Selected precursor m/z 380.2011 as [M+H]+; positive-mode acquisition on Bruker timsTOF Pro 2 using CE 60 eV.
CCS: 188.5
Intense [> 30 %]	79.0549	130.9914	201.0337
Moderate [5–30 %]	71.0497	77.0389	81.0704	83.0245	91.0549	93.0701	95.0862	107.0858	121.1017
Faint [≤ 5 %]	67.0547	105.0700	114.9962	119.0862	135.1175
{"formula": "C19H29N3O3S", "smiles": "O=S(=O)(c1cnn(C2CCOC2)c1)N1CCCC1CC1CC2CCC1C2"}
